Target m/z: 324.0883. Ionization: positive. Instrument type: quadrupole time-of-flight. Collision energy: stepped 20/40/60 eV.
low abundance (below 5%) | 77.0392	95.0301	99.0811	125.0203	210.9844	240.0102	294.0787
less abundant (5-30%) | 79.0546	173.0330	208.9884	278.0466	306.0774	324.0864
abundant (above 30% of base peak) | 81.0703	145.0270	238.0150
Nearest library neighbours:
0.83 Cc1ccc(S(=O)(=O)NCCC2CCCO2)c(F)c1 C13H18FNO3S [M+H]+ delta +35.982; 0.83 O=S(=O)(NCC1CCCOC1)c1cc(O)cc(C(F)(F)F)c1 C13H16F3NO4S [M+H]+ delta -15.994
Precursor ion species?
[M+H]+
Candidate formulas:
C10H17F4NO4S (-1.3 ppm), C13H16F3NO3S (+2.2 ppm), C11H13N7O3S (+3.0 ppm), C9H16F3NO8 (-5.5 ppm), C9H19ClFNO8 (+8.4 ppm); 67 CHNOPSFCl formulas within 10 ppm
Neutral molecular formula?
C13H16F3NO3S
Which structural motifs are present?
sulfonamide; benzene ring; trifluoromethyl
Report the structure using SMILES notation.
C1CCC(CCNS(=O)(=O)c2ccc(C(F)(F)F)cc2)O1
